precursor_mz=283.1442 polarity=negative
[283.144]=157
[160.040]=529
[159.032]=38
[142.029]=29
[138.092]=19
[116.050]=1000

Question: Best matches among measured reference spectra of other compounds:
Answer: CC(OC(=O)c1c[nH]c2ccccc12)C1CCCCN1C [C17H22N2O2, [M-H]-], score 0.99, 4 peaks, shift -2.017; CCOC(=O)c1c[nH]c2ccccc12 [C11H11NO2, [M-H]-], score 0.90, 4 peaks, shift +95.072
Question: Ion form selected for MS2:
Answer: [M-H]-
Question: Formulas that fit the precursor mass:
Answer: C9H24N4O4S (-1.2 ppm), C14H24ClF3 (-1.4 ppm), C17H20N2O2 (-3.5 ppm); 12 CHNOPSFCl formulas within 5 ppm
Question: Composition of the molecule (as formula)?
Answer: C17H20N2O2
Question: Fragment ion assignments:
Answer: 160.040 C9H6NO2-, 159.032 C9H5NO2-, 116.050 C8H6N-
Question: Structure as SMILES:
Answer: CN1C2CCC1CC(OC(=O)c1c[nH]c3ccccc13)C2
Question: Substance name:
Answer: tropisetron
Question: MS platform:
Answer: Orbitrap ID-X
Question: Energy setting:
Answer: 45% (normalized)
